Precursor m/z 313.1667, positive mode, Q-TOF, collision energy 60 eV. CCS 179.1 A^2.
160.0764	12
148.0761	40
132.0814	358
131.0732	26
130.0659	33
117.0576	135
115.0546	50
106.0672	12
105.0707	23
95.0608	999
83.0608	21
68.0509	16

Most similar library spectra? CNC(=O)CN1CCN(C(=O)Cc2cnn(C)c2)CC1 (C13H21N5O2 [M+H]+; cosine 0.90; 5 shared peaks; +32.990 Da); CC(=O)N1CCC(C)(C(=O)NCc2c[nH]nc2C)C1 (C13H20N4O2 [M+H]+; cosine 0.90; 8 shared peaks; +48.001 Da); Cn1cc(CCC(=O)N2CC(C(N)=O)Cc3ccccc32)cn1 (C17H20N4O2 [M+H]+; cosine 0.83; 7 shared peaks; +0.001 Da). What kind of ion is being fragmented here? [M+H]+. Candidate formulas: C9H22ClFN8O (+1.6 ppm), C17H20N4O2 (+2.6 ppm), C9H25ClN8S (-5.5 ppm); 31 CHNOPSFCl formulas within 10 ppm. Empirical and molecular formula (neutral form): C17H20N4O2. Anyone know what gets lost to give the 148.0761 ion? C8H11N3O. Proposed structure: Cn1cc(CNC(=O)CCN2C(=O)CCc3ccccc32)cn1.
